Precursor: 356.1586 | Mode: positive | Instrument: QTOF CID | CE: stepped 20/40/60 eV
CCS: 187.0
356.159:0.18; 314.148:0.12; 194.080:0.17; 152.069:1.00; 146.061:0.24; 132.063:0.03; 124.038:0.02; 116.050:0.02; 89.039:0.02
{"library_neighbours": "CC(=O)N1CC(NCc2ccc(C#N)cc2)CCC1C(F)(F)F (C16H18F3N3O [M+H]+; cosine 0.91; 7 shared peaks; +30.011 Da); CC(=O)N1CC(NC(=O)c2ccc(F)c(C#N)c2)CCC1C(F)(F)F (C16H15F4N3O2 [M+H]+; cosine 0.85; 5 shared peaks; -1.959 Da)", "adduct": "[M+H]+", "neutral_mass": "355.1508", "formula": "C17H20F3N3O2", "precursor_ion": "C17H21F3N3O2+", "smiles": "COc1cc(CNC2CCC(C(F)(F)F)N(C(C)=O)C2)ccc1C#N", "name": "4-({[1-acetyl-6-(trifluoromethyl)piperidin-3-yl]amino}methyl)-2-methoxybenzonitrile"}
